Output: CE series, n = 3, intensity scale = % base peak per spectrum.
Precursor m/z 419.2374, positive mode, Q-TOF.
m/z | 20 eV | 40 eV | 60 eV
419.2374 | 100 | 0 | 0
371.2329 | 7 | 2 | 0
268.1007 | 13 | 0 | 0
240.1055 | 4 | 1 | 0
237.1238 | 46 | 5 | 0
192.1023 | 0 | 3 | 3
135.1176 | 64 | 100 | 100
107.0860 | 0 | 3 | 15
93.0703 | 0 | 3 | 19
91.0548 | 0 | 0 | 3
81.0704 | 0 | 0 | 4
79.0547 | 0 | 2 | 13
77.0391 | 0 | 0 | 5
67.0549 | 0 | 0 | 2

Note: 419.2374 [C23H35N2O3S+] is the top peak at low CE, replaced by 135.1176 [C10H15+] once the energy is high.
State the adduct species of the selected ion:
[M+H]+
So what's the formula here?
C23H34N2O3S
Inferred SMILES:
CSCCC(C(=O)NC12CC3CC(CC(C3)C1)C2)N1C(=O)C2CCCCC2C1=O
